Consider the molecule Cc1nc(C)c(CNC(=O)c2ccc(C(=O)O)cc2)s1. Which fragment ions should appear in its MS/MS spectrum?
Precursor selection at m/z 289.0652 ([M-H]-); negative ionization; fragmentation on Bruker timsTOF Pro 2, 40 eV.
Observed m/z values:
BEGIN PEAKS
Ion at 92.051, int. 3;
Ion at 112.021, int. 5;
Ion at 119.037, int. 16;
Ion at 120.046, int. 100;
Ion at 121.028, int. 3;
Ion at 124.023, int. 5;
Ion at 160.075, int. 3
END PEAKS
CCS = 182.5
